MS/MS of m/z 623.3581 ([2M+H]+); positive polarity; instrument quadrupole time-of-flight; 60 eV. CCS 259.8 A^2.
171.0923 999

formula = C17H21N5O
fragments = 171.0923 C11H11N2+
groups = benzene ring; pyrazole
smiles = Cc1nn(-c2ccccc2)cc1CNc1nnc(C(C)(C)C)o1
